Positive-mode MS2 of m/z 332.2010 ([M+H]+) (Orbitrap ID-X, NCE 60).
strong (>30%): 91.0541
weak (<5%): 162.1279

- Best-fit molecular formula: C23H25NO
- Substructure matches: ketone; tertiary amine; benzene ring
- Annotated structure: CC(C)N(CCC(=O)c1ccc2ccccc2c1)Cc1ccccc1
